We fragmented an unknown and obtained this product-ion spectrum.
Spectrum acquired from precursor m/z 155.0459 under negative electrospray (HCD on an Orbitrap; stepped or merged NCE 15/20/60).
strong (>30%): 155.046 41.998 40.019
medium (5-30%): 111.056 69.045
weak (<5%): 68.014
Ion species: [M-H]-
Diagnostic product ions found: 41.998 = cyanate
What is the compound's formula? C6H8N2O3
What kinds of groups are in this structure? carboxylic acid; pyrazole
Molecular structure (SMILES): CCn1[nH]c(C(=O)O)cc1=O
Identified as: 1-ethyl-5-hydroxy-1H-pyrazole-3-carboxylic acid
